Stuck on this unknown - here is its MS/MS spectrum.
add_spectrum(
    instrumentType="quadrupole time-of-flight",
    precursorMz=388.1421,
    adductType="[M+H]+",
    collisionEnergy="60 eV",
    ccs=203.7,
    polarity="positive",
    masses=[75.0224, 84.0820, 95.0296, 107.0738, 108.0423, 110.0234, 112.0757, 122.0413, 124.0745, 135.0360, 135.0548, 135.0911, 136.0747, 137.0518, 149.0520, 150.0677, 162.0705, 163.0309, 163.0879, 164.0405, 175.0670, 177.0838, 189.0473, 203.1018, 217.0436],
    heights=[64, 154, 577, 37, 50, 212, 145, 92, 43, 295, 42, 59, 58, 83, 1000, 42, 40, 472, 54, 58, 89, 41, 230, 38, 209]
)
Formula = C18H18FN5O4
Name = (6S)-6-{3-[3-(4-fluorophenyl)-1,2,4-oxadiazol-5-yl]piperidine-1-carbonyl}-1,3-diazinane-2,4-dione
Smiles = C1(=O)CC(C(=O)N2CCCC(c3nc(-c4ccc(F)cc4)no3)C2)NC(=O)N1
